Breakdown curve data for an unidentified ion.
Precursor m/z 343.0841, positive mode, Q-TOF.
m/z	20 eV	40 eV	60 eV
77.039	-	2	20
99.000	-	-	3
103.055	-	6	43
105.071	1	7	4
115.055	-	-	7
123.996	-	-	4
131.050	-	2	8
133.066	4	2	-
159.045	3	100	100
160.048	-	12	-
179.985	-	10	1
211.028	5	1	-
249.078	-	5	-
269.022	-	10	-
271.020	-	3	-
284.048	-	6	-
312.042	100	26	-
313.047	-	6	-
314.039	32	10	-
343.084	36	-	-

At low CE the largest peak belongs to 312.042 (C17H11ClNO3+); by high CE, 159.045 (C10H7O2+) is largest.
ADDUCT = [M+H]+
FORMULA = C18H15ClN2O3
SMILES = c12ccccc1c(C)c(C(=O)Nc1ccc(Cl)c(C(=O)NC)c1)o2
